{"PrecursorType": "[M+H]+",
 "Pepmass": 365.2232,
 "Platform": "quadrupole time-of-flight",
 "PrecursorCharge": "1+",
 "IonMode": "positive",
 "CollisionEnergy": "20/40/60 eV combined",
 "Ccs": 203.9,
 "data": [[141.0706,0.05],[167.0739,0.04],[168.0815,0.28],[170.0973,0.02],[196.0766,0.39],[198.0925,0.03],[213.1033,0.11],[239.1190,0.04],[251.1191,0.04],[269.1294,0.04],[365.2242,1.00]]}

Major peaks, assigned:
213.1033 C13H13N2O+; 196.0766 C13H10NO+; 168.0815 C12H10N+
Which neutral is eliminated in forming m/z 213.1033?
C10H16O
Neutral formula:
C23H28N2O2
SMILES:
Cc1nc(-c2ccccc2)ccc1C(=O)NC1CCOC2(CCCCC2)C1
